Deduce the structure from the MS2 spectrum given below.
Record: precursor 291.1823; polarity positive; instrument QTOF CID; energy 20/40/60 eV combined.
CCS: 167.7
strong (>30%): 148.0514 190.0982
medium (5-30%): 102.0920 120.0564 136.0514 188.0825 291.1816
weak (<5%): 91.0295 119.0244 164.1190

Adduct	[M+H]+
Formula	C15H22N4O2
Smiles	O=C(Nc1cccnc1N1CCCC1)N1CCCC1CO
